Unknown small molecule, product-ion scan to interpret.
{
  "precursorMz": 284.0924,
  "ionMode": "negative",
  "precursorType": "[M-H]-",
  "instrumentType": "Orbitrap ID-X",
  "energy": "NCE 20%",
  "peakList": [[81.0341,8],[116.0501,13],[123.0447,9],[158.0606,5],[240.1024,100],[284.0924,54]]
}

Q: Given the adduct [M-H]-, what is the neutral mass? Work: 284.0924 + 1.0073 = 285.0997 Da.
Formula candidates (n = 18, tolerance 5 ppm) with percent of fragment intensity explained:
C16H15NO4 -1.5 ppm, 100%
C7H17FN5O4P -1.9 ppm, 100%
C8H17ClFN5O3 -2.5 ppm, 84%
C9H15N7O2S -3.9 ppm, 97%
C9H21ClN3O3P -4.3 ppm, 84%
Result: C16H15NO4 (-1.5 ppm, RDBE 10). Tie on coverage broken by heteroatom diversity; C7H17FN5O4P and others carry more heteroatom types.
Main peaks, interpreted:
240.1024 C15H14NO2-, loss of carbon dioxide (CO2)
158.0606 C10H8NO-, loss of C6H6O3
123.0447 C7H7O2-, loss of C9H7NO2
116.0501 C8H6N-, loss of C8H8O4
81.0341 C5H5O-, loss of C11H9NO3
Likely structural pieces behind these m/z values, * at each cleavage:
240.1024 *CC1CN(C(=O)c2ccc(C)o2)c2ccccc21
116.0501 *C1CN(*)c2ccccc21
81.0341 *c1ccc(C)o1
Everything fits Cc1ccc(C(=O)N2CC(CC(=O)O)c3ccccc32)o1, a C16H15NO4 molecule.
